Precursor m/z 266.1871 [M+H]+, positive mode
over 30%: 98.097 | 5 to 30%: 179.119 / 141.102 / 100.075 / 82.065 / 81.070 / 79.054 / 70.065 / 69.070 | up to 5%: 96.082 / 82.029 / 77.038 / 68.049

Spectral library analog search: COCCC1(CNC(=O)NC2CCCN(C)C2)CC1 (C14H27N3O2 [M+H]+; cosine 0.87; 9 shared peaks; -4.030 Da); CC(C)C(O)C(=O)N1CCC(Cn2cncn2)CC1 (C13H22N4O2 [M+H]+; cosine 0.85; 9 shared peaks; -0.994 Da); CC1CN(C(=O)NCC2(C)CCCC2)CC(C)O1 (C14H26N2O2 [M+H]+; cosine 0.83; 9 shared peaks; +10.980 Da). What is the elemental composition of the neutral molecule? C14H23N3O2. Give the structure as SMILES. C#CCNC(=O)N1CCCCC1CN1CCOCC1. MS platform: Bruker timsTOF Pro 2. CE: 60 eV. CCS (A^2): 161.1.
